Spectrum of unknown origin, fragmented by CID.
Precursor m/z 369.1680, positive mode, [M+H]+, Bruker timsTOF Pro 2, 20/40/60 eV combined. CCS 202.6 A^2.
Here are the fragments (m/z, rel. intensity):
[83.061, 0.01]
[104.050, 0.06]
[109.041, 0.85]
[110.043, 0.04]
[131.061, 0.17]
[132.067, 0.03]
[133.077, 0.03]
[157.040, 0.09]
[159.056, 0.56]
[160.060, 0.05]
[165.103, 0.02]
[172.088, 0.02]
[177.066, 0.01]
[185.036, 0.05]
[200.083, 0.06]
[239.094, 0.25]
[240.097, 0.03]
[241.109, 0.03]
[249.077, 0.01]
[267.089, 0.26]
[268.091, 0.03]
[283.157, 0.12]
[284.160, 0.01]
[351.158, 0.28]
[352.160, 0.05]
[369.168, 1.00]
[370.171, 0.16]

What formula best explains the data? C18H20N6O3. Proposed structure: Cc1cc(C(=O)Nc2cccc(-n3cc(C(=O)O)nn3)c2)nn1C(C)(C)C.
